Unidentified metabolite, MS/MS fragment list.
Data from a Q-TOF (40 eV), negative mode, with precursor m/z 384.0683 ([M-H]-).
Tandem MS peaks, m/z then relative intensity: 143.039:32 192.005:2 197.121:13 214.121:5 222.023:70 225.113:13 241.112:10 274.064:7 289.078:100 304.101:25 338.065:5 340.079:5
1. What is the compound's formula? C17H20ClNO5S
2. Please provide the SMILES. C1CCC2C(C1)CC(C(=O)O)N2C(=O)c1cc(S(C)(=O)=O)ccc1Cl
